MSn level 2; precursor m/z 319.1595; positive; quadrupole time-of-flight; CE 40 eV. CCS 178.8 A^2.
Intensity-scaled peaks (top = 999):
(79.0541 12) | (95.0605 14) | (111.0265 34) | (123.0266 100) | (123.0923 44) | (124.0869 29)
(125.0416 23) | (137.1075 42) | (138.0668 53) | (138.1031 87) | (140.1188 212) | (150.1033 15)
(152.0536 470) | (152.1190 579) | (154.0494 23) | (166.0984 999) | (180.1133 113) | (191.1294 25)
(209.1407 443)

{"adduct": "[M+H]+", "precursor_ion": "C16H23N4OS+", "fragments": "209.1407 C10H17N4O+; 180.1133 C9H14N3O+; 166.0984 C8H12N3O+; 152.1190 C8H14N3+; 152.0536 C8H10NS+; 140.1188 C7H14N3+; 138.1031 C7H12N3+; 123.0266 C7H7S+", "formula": "C16H22N4OS", "smiles": "CCn1nc(C)c(NC(=O)CN2CCc3sccc3C2)c1C"}
